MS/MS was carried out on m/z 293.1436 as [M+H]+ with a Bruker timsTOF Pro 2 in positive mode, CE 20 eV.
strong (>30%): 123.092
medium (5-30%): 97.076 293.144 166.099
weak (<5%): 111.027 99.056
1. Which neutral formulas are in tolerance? C14H20N4OS (+1.9 ppm), C12H25N2O2PS (-3.8 ppm), C10H20N4O6 (-6.7 ppm); 24 CHNOPSFCl formulas within 10 ppm
2. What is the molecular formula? C14H20N4OS
3. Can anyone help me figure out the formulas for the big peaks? 166.099 C8H12N3O+; 123.092 C7H11N2+; 97.076 C5H9N2+
4. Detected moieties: urea; thiophene; pyrazole
5. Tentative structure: c1(C)nn(C)cc1C(C)NC(=O)NCc1sccc1C
